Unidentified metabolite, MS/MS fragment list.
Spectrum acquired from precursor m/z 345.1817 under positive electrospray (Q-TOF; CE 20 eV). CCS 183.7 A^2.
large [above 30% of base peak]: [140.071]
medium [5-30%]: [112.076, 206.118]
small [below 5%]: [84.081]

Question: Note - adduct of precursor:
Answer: [M+H]+
Question: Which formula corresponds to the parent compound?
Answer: C19H24N2O4
Question: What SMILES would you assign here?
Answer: O=C(O)c1ccccc1C1CCN(C(=O)CN2CCCCC2=O)CC1
